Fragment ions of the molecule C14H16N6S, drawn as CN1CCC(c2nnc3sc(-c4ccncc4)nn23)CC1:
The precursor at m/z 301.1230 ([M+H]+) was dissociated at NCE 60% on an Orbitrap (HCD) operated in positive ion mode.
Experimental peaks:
44.0494 | 3 "C2H6N+"; 67.0540 | 3 "C5H7+"; 68.0492 | 4 "C4H6N+"; 70.0649 | 6 "C4H8N+"; 79.0539 | 4 "C6H7+"; 80.0492 | 3 "C5H6N+"; 81.0570 | 2 "C5H7N+"; 82.0649 | 4 "C5H8N+"; 94.0649 | 10; 95.0489 | 2; 96.0805 | 100 "C6H10N+"; 97.0883 | 3 "C6H11N+"; 105.0444 | 4; 108.0806 | 3; 122.0057 | 4; 123.0914 | 8; 125.1071 | 7; 154.0431 | 5; 166.0433 | 3; 270.0809 | 8 "C13H12N5S+"
